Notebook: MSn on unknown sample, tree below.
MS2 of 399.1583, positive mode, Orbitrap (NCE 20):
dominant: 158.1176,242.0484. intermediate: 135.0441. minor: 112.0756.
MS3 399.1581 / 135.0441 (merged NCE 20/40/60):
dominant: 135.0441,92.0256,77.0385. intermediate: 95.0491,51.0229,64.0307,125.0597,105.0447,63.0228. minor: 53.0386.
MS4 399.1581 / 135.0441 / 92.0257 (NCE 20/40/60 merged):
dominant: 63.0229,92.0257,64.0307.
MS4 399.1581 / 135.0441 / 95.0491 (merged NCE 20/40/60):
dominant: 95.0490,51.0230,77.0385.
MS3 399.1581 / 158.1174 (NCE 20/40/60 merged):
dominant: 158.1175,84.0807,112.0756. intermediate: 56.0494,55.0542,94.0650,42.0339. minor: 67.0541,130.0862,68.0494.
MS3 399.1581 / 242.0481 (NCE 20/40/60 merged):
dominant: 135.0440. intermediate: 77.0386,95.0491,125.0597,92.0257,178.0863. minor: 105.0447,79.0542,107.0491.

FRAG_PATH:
C18H27N2O6S+, minus C10H20N2O4S gives C8H7O2+, minus C2H3O gives C6H4O+
C18H27N2O6S+, minus C10H20N2O4S gives C8H7O2+, minus C2O gives C6H7O+
C18H27N2O6S+, minus C10H11NO4S gives C8H16NO2+
C18H27N2O6S+, minus C8H15NO2 gives C10H12NO4S+
- How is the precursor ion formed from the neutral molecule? [M+H]+
- From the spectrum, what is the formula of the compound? C18H26N2O6S
- Structural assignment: CCOC(=O)C1CCN(S(=O)(=O)CCNC(=O)c2ccc(OC)cc2)CC1
